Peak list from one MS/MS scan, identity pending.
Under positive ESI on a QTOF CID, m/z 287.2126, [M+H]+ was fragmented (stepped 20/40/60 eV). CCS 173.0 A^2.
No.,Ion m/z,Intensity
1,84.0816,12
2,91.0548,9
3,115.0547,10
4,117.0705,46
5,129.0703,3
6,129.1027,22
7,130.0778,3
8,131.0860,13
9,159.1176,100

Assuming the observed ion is [M+H]+, M is 287.2126 - 1.0073 = 286.2053 Da.
We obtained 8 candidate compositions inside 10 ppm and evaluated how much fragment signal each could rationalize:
C15H27FN2O2 -1.2 ppm, 10%
C18H26N2O +2.8 ppm, 95%
C8H24F2N8O +4.2 ppm, 1%
C11H23FN8 +8.2 ppm, 52%
C15H30N2OS -8.9 ppm, 10%
C18H26N2O is favoured by the fragmentation data (+2.8 ppm; RDBE 7).
Assign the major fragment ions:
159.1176 C12H15+, loss of C6H12N2O
131.0860 C10H11+, loss of C8H16N2O
129.1027 C6H13N2O+, loss of C12H14
117.0705 C9H9+, loss of C9H18N2O
84.0816 C5H10N+, loss of C13H17NO
Candidate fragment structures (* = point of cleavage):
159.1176 *C(C)c1ccc2c(c1)CCCC2
131.0860 *c1ccc2c(c1)CCCC2
129.1027 *NC1CCCCNC1=O
Structure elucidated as CC(NC1CCCCNC1=O)c1ccc2c(c1)CCCC2; its formula is C18H26N2O.
